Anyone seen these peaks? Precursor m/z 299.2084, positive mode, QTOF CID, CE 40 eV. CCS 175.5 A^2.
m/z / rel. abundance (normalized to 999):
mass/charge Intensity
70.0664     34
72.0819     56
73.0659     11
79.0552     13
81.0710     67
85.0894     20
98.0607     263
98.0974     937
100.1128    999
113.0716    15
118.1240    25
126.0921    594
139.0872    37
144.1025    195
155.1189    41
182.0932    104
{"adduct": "[M+H]+", "formula": "C14H26N4O3", "smiles": "CCN(CC(C)(C)O)C(=O)NCc1noc(C(C)(C)C)n1", "name": "1-[(5-tert-butyl-1,2,4-oxadiazol-3-yl)methyl]-3-ethyl-3-(2-hydroxy-2-methylpropyl)urea"}
